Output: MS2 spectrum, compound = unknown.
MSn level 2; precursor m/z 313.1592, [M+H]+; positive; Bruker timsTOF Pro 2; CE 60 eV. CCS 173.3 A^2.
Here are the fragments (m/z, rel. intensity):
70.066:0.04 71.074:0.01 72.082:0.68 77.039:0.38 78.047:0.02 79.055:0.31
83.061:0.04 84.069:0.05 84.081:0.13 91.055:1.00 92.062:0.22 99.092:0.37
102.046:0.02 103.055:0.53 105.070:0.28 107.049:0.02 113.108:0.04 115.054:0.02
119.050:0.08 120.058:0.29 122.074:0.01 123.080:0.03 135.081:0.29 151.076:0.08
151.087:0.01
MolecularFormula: C15H24N2O3S
Canonical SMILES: CCN1CCN(S(=O)(=O)c2cc(C)c(OC)cc2C)CC1
So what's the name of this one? 1-ethyl-4-(4-methoxy-2,5-dimethylbenzenesulfonyl)piperazine
